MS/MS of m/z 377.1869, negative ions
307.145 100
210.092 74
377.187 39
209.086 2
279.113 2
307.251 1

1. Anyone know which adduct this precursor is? [M-H]-
2. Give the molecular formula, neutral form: C23H26N2O3
3. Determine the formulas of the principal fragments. 307.145 C19H19N2O2-; 210.092 C14H12NO-
4. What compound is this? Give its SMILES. CCCC(=O)N1CCCC1C(=O)Nc1cccc(-c2ccc3c(c2)CCO3)c1
5. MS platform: Bruker timsTOF Pro 2
6. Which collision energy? stepped 20/40/60 eV
7. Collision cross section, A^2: 204.3
